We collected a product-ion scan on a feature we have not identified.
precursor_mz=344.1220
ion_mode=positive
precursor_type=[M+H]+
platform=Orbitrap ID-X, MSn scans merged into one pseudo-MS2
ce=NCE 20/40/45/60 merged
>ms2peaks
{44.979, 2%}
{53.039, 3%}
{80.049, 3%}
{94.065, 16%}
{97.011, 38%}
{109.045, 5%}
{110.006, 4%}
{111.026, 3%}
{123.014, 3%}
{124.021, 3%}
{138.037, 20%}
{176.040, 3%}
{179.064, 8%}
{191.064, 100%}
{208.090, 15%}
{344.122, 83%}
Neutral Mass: 343.1155
Fragments: 208.090 C10H14N3S+, 191.064 C10H11N2S+, 179.064 C9H11N2S+, 109.045 C7H6F+, 94.065 C6H8N+
Formula: C18H18FN3OS
Groups: amide; benzene ring; thiophene; imidazole; aryl fluoride
Smiles: Cn1cc(-c2cccs2)nc1CCNC(=O)Cc1ccc(F)cc1
